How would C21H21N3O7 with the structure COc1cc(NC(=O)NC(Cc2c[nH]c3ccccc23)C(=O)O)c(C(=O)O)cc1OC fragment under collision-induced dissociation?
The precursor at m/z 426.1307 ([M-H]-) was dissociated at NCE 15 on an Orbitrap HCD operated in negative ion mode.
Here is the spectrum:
100.0034 2
186.0555 3
196.0605 9
203.0814 3
222.0397 52
229.0608 100
408.1201 4
